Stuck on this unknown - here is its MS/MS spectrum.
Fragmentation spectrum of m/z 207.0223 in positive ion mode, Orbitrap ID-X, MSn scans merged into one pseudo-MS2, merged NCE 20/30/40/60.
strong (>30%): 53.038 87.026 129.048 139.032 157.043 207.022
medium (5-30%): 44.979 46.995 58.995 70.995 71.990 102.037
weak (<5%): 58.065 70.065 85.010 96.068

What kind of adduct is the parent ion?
[M+H-H2O]+
Proposed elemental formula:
C9H8N2O3S
Structure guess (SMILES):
Cc1sc2ncc(C(=O)O)c(=O)n2c1C
